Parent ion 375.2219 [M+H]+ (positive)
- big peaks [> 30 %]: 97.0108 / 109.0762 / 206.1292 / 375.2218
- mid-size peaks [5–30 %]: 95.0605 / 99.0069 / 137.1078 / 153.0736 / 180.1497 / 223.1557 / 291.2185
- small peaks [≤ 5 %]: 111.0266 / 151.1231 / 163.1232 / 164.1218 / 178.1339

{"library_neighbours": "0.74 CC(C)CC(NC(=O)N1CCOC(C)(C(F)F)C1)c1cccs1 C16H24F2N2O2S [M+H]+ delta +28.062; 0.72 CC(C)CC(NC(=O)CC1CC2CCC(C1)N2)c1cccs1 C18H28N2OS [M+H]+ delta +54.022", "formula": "C20H30N4OS", "fragments": "206.1292 C11H16N3O+; 109.0762 C6H9N2+; 97.0108 C5H5S+", "groups": "urea, thiophene, pyrazole", "smiles": "CC(C)CC(NC(=O)N1Cc2cnn(C)c2CC(C)(C)C1)c1cccs1", "instrument": "Bruker timsTOF Pro 2", "collision_energy": "20/40/60 eV combined", "ccs": "196.5"}
